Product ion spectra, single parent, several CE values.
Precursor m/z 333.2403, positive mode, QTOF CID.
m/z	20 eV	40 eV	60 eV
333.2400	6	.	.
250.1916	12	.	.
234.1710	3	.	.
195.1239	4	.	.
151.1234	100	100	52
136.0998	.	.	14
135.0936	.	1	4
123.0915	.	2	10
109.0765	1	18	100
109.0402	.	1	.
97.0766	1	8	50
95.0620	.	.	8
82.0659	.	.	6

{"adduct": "[M+H]+", "formula": "C17H28N6O", "smiles": "COC1CC(c2nncn2C)N(Cc2cn(C)nc2C(C)(C)C)C1"}
